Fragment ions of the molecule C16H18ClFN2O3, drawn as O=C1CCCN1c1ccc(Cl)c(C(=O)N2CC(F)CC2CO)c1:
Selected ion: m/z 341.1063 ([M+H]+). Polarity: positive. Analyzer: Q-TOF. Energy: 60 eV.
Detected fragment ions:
194.038 : 100
166.006 : 62
138.011 : 49
130.066 : 46 C6H9FNO+
139.019 : 37
131.073 : 35 C9H9N+
117.058 : 28 C5H8FNO+
222.033 : 19
115.055 : 12 C6H8FO+
126.012 : 12
99.000 : 12
103.055 : 10 C5H8FO+
125.016 : 9
104.051 : 9 C4H7FNO+
166.043 : 8
151.991 : 7
Ion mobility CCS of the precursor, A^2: 176.0
